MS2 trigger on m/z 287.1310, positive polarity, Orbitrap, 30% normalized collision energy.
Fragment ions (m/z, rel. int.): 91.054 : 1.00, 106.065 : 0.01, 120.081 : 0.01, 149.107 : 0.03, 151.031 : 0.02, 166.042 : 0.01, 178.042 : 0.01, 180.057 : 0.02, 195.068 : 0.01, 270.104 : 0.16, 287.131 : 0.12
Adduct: [M+H]+
Candidate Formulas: C17H19ClN2 (+0.2 ppm), C11H20F2O6 (+3.2 ppm), C7H19FN6O3S (+4.8 ppm); 15 CHNOPSFCl formulas within 5 ppm
Formula: C17H19ClN2
Smiles: NC1CN(Cc2ccccc2)CC1c1ccc(Cl)cc1
Name: (3R,4S)-1-Benzyl-4-(4-chlorophenyl)pyrrolidin-3-amine
